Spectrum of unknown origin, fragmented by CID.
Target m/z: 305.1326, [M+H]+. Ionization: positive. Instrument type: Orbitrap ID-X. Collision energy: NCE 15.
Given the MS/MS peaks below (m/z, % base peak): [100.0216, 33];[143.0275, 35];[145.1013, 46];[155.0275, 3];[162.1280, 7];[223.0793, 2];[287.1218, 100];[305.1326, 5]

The [M+H]+ assignment implies a neutral mass of 305.1326 - 1.0073 = 304.1253 Da.
22 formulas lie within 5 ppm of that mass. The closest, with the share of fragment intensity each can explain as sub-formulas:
C13H21FN2O3S -1.2 ppm, 100%
C7H22FN6O2PS +2.2 ppm, 83%
C16H20N2O2S +2.5 ppm, 100%
Coverage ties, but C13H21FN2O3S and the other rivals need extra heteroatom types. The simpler C16H20N2O2S is right (+2.5 ppm; RDBE 8).
Key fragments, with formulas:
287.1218 C16H19N2OS+, loss of water (H2O)
162.1280 C11H16N+, loss of C5H5NO2S
145.1013 C11H13+, loss of C5H8N2O2S
143.0275 C5H7N2OS+, loss of C11H14O
100.0216 C4H6NS+, loss of C12H15NO2
Fragment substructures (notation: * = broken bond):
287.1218 *C(C)(CCc1ccccc1)CNC(=O)Nc1cccs1
162.1280 *NCC(*)(C)CCc1ccccc1
145.1013 *CC(*)(C)CCc1ccccc1
143.0275 *NC(=O)Nc1cccs1
Answer: C16H20N2O2S, C(C)(O)(CCc1ccccc1)CNC(=O)Nc1cccs1
